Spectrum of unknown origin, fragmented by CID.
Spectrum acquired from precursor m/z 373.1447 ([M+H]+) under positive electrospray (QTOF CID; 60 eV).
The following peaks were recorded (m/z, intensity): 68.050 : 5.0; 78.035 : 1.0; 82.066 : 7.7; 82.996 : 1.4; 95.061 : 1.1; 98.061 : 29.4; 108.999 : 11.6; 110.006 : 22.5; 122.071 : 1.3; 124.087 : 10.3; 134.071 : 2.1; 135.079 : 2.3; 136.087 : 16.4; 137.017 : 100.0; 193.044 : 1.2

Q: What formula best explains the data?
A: C17H20N6O2S
Q: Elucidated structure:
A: n1oc(C2COCCN2Cc2nnc(C3CC3)n2C)nc1-c1cccs1
